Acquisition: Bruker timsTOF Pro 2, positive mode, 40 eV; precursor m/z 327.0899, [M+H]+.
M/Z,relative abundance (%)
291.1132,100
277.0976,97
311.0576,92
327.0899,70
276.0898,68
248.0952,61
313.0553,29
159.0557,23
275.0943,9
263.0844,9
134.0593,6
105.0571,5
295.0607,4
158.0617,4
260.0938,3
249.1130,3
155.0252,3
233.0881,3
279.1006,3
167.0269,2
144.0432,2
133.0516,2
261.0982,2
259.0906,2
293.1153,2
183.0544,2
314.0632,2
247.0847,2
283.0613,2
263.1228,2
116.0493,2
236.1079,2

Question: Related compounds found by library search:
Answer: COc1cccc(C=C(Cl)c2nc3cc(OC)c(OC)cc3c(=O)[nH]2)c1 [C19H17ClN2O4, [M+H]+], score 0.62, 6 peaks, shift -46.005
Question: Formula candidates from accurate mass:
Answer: C9H17ClFN6O2P (+0.9 ppm), C18H15ClN2O2 (+1.3 ppm), C15H19Cl2F3 (+3.2 ppm), C8H18F4N4OS2 (-9.8 ppm); 81 CHNOPSFCl formulas within 10 ppm
Question: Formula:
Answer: C18H15ClN2O2
Question: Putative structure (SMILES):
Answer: COc1ccc(C=C(Cl)c2nc3c(C)cccc3c(=O)[nH]2)cc1
